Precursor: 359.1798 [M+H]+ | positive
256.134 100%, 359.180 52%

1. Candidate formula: C20H26N2O2S
2. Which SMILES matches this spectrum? O=C(CC1CC2CCC1C2)Nc1cccc(C(=O)N2CCSCC2)c1
3. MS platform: Bruker timsTOF Pro 2
4. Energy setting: 20 eV
5. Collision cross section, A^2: 196.6
